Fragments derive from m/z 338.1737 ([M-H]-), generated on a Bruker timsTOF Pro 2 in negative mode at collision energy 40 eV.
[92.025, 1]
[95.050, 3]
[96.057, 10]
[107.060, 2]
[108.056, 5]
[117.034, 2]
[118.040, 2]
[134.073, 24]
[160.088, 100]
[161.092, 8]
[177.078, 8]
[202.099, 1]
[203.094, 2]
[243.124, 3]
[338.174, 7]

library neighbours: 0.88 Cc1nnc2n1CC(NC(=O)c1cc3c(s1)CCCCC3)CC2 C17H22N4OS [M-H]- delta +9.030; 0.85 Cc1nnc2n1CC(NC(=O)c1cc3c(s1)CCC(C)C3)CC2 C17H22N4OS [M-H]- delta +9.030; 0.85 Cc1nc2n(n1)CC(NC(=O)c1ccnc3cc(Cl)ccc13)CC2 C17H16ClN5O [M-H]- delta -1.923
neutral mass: 339.1808
formula: C17H21N7O
fragments: 177.078 C8H9N4O-, 160.088 C9H10N3-, 134.073 C7H8N3-, 108.056 C5H6N3-, 96.057 C4H6N3-
smiles: Cc1nnc2n1CC(NC(=O)c1cnc3c(cnn3C(C)C)c1)CC2
